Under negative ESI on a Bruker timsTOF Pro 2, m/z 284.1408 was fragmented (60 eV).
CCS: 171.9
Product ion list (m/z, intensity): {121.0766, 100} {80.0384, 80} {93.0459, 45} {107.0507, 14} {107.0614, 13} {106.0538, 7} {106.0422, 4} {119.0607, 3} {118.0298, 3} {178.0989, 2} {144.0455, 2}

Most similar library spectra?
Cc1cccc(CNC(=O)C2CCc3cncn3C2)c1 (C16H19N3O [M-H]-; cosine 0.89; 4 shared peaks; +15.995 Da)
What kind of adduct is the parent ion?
[M-H]-
What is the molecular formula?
C16H19N3O2
Predicted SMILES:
CN(Cc1cccc(O)c1)C(=O)C1CCc2cncn2C1
